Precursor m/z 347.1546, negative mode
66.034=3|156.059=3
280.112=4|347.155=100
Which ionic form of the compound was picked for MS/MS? [M-H]-
Possible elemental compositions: C17H24N4O2S (-0.3 ppm), C15H26FN2O4P (+1.3 ppm), C12H27F3N4S2 (-3.0 ppm), C10H27ClFN6O2P (+3.8 ppm); 26 CHNOPSFCl formulas within 5 ppm
What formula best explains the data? C17H24N4O2S
What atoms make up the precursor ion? C17H23N4O2S-
Annotated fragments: 280.112 C13H18N3O2S-
Structure, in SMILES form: CC(C)Cc1nnc(NC(=O)CC2(n3cccc3)CCOCC2)s1
What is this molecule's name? EiM08-38804
MS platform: Orbitrap ID-X
Which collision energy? NCE 20
